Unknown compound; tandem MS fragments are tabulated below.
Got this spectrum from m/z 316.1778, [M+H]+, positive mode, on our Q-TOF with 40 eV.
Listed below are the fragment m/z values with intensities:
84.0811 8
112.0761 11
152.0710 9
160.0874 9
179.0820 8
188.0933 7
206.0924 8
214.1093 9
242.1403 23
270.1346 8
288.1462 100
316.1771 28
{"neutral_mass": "315.1695", "formula": "C16H21N5O2", "smiles": "n1ccn(-c2cncc(N3CCCC(C(=O)OCC)C3)n2)c1C"}
